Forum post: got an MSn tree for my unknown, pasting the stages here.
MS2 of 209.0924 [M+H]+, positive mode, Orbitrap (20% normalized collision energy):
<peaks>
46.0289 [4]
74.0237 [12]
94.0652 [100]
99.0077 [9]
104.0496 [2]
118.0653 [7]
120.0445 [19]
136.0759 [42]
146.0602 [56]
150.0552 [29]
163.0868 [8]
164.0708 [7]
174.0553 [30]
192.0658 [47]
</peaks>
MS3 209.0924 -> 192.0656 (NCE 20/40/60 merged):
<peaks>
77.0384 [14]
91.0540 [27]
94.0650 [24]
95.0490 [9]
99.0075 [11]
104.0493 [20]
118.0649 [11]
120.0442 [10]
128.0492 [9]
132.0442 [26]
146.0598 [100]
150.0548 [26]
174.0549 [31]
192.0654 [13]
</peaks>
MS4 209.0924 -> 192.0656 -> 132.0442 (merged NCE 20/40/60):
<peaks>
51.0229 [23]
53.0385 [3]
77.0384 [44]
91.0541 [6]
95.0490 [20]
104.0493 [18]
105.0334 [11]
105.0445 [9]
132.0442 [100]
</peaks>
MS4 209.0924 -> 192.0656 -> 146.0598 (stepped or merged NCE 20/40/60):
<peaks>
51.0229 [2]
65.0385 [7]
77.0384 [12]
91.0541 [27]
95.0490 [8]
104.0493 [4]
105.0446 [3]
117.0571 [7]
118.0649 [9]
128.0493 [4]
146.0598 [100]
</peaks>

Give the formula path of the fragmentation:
C10H13N2O3+ -(H3N)-> C10H10NO3+ -(C2H4O2)-> C8H6NO+
C10H13N2O3+ -(H3N)-> C10H10NO3+ -(CH2O2)-> C9H8NO+
1. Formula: C10H12N2O3
2. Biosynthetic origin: Amino acids and Peptides > Small peptides
3. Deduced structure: Nc1ccccc1C(=O)CC(N)C(=O)O
4. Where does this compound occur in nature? Homo sapiens
